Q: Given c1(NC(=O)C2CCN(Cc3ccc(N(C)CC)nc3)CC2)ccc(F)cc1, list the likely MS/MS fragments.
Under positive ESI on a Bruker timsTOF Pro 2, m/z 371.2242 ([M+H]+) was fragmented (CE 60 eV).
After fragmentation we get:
ProductMz: 82.0650; 92.0494; 93.0578; 94.0655; 96.0824; 105.0464; 106.0663; 107.0623; 107.0731; 108.0785; 108.0822; 109.0758; 120.0681; 121.0764; 122.0966; 123.0923; 134.0847; 135.0925; 149.1077; 151.1243
Abundance: 0.13; 0.08; 0.36; 0.57; 0.09; 0.06; 0.08; 0.07; 0.11; 0.06; 0.08; 0.35; 0.10; 0.72; 0.12; 0.25; 0.39; 0.06; 1.00; 0.57
annotation: C5H8N+; C6H6N+; -; C6H8N+; C6H10N+; -; -; -; -; -; -; C6H9N2+; -; C7H9N2+; -; -; -; -; C9H13N2+; -
CCS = 189.7
